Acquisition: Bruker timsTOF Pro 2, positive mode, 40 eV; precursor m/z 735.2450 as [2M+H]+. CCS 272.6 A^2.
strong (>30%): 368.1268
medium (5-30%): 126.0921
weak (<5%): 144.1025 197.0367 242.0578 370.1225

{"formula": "C18H22ClNO5", "precursor_ion": "C36H45Cl2N2O10+", "fragments": "368.1268 C18H23ClNO5+; 144.1025 C7H14NO2+; 126.0921 C7H12NO+", "smiles": "O=C(Cc1cc(Cl)c2c(c1)OCCCO2)NC1CCC(C(=O)O)CC1"}
